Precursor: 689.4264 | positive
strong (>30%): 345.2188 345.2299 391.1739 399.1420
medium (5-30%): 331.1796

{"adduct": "[2M+H]+", "formula": "C20H28N2O3", "fragments": "345.2188 C20H29N2O3+", "instrument": "Bruker timsTOF Pro 2", "collision_energy": "stepped 20/40/60 eV", "ccs": "250.8"}
